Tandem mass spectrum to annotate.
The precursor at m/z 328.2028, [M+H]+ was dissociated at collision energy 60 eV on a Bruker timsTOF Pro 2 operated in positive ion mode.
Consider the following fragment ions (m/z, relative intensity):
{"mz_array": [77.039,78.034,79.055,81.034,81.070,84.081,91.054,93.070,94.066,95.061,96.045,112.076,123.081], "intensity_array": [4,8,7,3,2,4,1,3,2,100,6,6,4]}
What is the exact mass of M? 327.1947. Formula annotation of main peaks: 95.061 C5H7N2+; 79.055 C6H7+; 78.034 C5H4N+. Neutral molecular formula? C19H25N3O2. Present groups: amide; pyridine; piperidine. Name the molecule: 1-{bicyclo[4.1.0]heptane-7-carbonyl}-N-(pyridin-4-yl)piperidine-4-carboxamide. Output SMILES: O=C(Nc1ccncc1)C1CCN(C(=O)C2C3CCCCC32)CC1.
